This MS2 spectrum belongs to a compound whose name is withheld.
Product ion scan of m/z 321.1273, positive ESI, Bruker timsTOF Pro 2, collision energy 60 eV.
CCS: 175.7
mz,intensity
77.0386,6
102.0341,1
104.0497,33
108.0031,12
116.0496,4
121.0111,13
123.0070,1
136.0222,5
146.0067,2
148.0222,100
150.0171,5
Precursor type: [M+H]+. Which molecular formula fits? C16H20N2O3S. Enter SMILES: CCC1CN(C(=O)COCc2nc3ccccc3s2)CCO1. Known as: 2-[(1,3-benzothiazol-2-yl)methoxy]-1-(2-ethylmorpholin-4-yl)ethan-1-one.
